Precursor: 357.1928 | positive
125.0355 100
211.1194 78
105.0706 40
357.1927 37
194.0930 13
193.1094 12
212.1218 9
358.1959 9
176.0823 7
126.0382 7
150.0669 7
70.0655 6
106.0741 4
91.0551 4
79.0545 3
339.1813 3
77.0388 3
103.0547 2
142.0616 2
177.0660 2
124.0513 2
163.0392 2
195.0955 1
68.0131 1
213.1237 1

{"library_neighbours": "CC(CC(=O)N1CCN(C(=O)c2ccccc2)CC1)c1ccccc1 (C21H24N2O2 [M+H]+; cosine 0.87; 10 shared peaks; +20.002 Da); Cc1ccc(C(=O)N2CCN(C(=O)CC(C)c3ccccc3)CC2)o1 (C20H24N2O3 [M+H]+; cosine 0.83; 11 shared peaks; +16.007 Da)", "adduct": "[M+H]+", "candidate_formulas": "C19H24N4O3 (+1.9 ppm), C19H32O2S2 (+3.2 ppm), C16H34ClO4P (-7.9 ppm); 50 CHNOPSFCl formulas within 10 ppm", "formula": "C19H24N4O3", "fragments": "211.1194 C9H15N4O2+, 194.0930 C9H12N3O2+, 193.1094 C9H13N4O+, 125.0355 C5H5N2O2+, 105.0706 C8H9+", "groups": "amide; benzene ring; pyrazole", "smiles": "CC(CC(=O)NC1CC(NC(=O)c2cc(O)n(C)n2)C1)c1ccccc1", "instrument": "Bruker timsTOF Pro 2", "collision_energy": "20/40/60 eV combined", "ccs": "188.4"}
